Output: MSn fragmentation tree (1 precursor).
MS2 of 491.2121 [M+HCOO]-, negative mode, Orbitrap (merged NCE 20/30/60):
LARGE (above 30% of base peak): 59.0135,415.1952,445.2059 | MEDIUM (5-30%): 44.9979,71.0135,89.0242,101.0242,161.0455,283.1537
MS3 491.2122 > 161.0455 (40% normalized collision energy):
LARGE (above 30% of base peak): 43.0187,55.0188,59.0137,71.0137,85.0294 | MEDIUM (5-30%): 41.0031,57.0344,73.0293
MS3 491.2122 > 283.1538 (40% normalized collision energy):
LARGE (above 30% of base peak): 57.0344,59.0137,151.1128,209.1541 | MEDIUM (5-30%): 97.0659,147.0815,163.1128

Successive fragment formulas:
C22H35O12- -(C16H26O7)-> C6H9O5-
C22H35O12- -(C7H12O7)-> C15H23O5-
Question: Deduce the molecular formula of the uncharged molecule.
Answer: C21H34O10
Question: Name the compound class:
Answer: Organooxygen compounds / Carbohydrates and carbohydrate conjugates
Question: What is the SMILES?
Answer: CC(=O)C1CC(C(C)(C)OC2OC(CO)C(O)C(O)C2O)CCC2(CO)OC(=O)CC12
